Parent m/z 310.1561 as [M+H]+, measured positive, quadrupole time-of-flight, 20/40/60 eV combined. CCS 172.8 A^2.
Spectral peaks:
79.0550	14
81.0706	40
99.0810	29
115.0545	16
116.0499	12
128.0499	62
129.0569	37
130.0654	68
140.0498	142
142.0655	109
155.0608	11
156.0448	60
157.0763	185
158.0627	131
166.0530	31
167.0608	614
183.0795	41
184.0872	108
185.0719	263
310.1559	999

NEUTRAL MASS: 309.1477
PRECURSOR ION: C18H20N3O2+
FRAGMENTS: 184.0872 C11H10N3+, 142.0655 C10H8N+, 140.0498 C10H6N+, 130.0654 C9H8N+, 129.0569 C9H7N+, 128.0499 C9H6N+, 81.0706 C6H9+
FORMULA: C18H19N3O2
RDBE: 11
GROUPS: benzene ring, pyridine
SMILES: CC1(c2nc(Cc3cccc4cccnc34)no2)CCOCC1
